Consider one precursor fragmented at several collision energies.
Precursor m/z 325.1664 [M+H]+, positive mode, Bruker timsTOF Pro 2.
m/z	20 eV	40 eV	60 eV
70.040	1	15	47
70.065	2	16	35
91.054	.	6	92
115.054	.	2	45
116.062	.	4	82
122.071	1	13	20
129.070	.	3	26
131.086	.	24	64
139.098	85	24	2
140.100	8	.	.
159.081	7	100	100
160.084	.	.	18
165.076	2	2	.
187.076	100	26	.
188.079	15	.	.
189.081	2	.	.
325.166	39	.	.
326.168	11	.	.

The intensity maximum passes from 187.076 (C12H11O2+) at low energy to 159.081 (C11H11O+) at high energy.
1. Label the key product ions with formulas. 187.076 C12H11O2+, 159.081 C11H11O+, 139.098 C6H11N4+, 131.086 C10H11+, 129.070 C10H9+, 122.071 C6H8N3+, 116.062 C9H8+, 115.054 C9H7+
2. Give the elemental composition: C18H20N4O2
3. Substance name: 2-(6,7-dimethyl-1-benzofuran-3-yl)-1-[(2R)-2-(1H-1,2,4-triazol-3-yl)pyrrolidin-1-yl]ethan-1-one
4. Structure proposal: Cc1ccc2c(CC(=O)N3CCCC3c3nc[nH]n3)coc2c1C
